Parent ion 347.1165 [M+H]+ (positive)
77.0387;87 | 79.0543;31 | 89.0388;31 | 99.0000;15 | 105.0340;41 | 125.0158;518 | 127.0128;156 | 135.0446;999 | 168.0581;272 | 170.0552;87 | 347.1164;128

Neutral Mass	346.1084
Candidate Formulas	C10H21Cl2FN6O2 (+1.5 ppm), C18H19ClN2O3 (+2.3 ppm), C17H24Cl2O3 (-3.0 ppm), C12H20F2O9 (+4.9 ppm), C21H15FN2O2 (-7.3 ppm); 91 CHNOPSFCl formulas within 10 ppm
Formula	C18H19ClN2O3
Diagnostic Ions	135.0446 = methylenedioxybenzyl or methoxybenzoyl; 125.0158 = chlorobenzyl; 77.0387 = phenyl
Smiles	CN(CC(=O)NCc1ccc2c(c1)OCO2)Cc1cccc(Cl)c1
Name	N-[(1,3-dioxaindan-5-yl)methyl]-2-{[(3-chlorophenyl)methyl](methyl)amino}acetamide
Instrument	Bruker timsTOF Pro 2
Collision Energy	stepped 20/40/60 eV
Ccs	184.9
